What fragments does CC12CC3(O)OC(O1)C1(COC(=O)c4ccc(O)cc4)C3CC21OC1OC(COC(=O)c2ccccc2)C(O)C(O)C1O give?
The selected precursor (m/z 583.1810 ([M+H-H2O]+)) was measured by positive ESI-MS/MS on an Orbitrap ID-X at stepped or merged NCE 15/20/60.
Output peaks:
69.0331 122
79.0538 143
81.0331 211
81.0694 108
95.0488 140
95.0851 99
97.0281 84
105.0332 978
105.0694 150
127.0388 138
151.0751 279
161.0597 92
179.0702 999
249.0757 535
267.0863 324
427.1382 99
